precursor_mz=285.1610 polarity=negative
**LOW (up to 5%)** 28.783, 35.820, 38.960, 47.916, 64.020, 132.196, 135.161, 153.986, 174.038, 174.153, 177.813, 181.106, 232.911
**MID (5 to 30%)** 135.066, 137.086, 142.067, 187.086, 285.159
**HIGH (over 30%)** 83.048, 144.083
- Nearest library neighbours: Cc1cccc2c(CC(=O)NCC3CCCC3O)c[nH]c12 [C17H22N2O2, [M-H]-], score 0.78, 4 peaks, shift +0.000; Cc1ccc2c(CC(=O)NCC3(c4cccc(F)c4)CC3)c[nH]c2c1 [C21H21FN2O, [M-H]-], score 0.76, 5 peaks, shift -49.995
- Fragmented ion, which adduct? [M-H]-
- Formula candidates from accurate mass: C9H24ClFN6O (-0.5 ppm), C17H22N2O2 (+0.5 ppm), C10H19FN8O (+5.9 ppm); 17 CHNOPSFCl formulas within 10 ppm
- Formula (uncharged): C17H22N2O2
- SMILES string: Cc1cccc2[nH]cc(CC(=O)NCC3CCCC3O)c12
- Compound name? N-{[(1S,2R)-2-hydroxycyclopentyl]methyl}-2-(4-methyl-1H-indol-3-yl)acetamide
- MS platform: Bruker timsTOF Pro 2
- Collision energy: 40 eV
- CCS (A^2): 177.2
